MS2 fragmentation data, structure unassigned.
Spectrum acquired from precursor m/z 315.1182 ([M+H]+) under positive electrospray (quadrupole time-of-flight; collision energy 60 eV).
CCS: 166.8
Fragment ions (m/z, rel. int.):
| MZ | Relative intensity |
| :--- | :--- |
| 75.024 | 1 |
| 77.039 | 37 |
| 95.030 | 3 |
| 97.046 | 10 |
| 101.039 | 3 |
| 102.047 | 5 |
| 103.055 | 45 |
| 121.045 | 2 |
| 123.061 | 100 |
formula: C14H19FN2O3S
smiles: CCC1C(=O)NCCN1S(=O)(=O)Cc1ccc(C)cc1F
